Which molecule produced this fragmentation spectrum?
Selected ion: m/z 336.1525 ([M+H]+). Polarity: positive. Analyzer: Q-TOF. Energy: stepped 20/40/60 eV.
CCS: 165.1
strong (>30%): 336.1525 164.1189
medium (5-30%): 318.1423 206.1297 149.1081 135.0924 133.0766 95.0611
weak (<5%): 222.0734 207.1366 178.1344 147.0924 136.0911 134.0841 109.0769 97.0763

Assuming [M+H]+, what neutral mass results? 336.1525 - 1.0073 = 335.1452 Da.
Elemental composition C17H19F2N3O2 (+2.1 ppm, RDBE 9), picked from 45 formulas within 10 ppm.
Explaining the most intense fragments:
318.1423 C17H18F2N3O+, loss of water (H2O)
222.0734 C12H10F2NO+, loss of C5H10N2O
178.1344 C10H16N3+, loss of C7H4F2O2
134.0841 C8H10N2+, loss of C9H10F2NO2
The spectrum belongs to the C17H19F2N3O2 compound Cc1cc(C2CCCN(C(=O)COc3ccc(F)c(F)c3)C2)[nH]n1.
